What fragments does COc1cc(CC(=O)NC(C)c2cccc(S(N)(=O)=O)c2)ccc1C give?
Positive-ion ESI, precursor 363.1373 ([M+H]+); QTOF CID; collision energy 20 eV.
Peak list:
ProductMz, Int. (%), annotation
180.1026, 100.0, C10H14NO2+
135.0810, 96.9, C9H11O+
184.0434, 68.4, C8H10NO2S+
363.1379, 58.3, C18H23N2O4S+
163.0763, 31.4, C10H11O2+
329.0841, 12.1, C18H17O4S+
301.0898, 10.9, C17H17O3S+
237.1271, 6.6, C17H17O+
239.1440, 6.1, 
201.0694, 5.6, C8H13N2O2S+
346.1121, 5.2, C18H20NO4S+
186.0388, 2.5, 
